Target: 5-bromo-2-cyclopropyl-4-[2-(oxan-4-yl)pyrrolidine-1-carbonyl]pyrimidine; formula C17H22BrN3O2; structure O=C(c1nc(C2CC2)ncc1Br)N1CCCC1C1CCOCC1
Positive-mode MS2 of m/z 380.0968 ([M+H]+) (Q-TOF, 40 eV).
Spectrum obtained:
77.039 | 6% <C6H5+>
79.055 | 7% <C6H7+>
81.071 | 2% <C6H9+>
91.055 | 4% <C7H7+>
93.071 | 13% <C7H9+>
95.086 | 8% <C7H11+>
109.102 | 9% <C8H13+>
121.102 | 4% <C9H13+>
196.972 | 100% <C7H6BrN2+>
198.986 | 2% <C7H8BrN2+>
224.966 | 15% <C8H6BrN2O+>
241.993 | 12% <C8H9BrN3O+>
253.993 | 22% <C9H9BrN3O+>
294.024 | 7% <C12H13BrN3O+>
